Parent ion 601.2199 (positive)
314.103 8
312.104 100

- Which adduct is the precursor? [2M+Na]+
- Formula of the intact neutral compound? C13H20FNO3S
- Report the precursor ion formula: C26H40F2N2NaO6S2+
- Which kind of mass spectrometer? Bruker timsTOF Pro 2
- Collision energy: 20 eV
- Collision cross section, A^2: 234.3
